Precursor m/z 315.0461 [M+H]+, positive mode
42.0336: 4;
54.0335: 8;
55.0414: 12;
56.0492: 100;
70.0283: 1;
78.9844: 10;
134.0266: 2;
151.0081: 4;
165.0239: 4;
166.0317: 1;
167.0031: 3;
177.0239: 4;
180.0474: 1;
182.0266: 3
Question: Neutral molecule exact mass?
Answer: 314.0395
Question: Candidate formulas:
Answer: C17H8F2O4 (-0.8 ppm), C12H14N2O4S2 (-2.2 ppm), C8H14ClF3O7 (+2.6 ppm), C14H15ClO4S (+2.8 ppm), C7H10Cl2F2N8 (+4.7 ppm); 43 CHNOPSFCl formulas within 5 ppm
Question: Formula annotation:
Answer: C12H14N2O4S2
Question: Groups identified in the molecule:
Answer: methoxy; sulfonamide; benzene ring; thiazole
Question: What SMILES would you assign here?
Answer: COc1cccc2sc(OC3CN(S(C)(=O)=O)C3)nc12
Question: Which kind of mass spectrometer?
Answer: Orbitrap ID-X
Question: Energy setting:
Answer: NCE 60
